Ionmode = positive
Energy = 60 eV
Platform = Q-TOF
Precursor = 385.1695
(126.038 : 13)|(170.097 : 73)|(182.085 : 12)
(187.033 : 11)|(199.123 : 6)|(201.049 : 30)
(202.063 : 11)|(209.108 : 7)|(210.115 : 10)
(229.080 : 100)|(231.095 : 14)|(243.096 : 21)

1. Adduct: [M+H]+
2. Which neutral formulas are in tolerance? C20H24N4O2S (+0.6 ppm), C16H27ClF6O (-8.4 ppm), C15H21F5N4O2 (+9.8 ppm); 98 CHNOPSFCl formulas within 10 ppm
3. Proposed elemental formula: C20H24N4O2S
4. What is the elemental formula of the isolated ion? C20H25N4O2S+
5. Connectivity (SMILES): O=C(CSc1nc2c(n1-c1ccccc1)CCCC2)NC1CCCNC1=O
6. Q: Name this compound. N-(2-oxopiperidin-3-yl)-2-[(1-phenyl-4,5,6,7-tetrahydro-1H-1,3-benzodiazol-2-yl)sulfanyl]acetamide
